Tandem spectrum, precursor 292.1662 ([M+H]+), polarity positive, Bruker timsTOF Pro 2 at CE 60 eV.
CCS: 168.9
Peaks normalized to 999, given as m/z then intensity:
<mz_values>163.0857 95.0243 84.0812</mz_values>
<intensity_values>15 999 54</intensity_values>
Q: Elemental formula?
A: C15H21N3O3
Q: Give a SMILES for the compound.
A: O=C(O)C1CCCCN1C(=O)c1ccn(C2CCCC2)n1
Q: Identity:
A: 1-(1-cyclopentyl-1H-pyrazole-3-carbonyl)piperidine-2-carboxylic acid
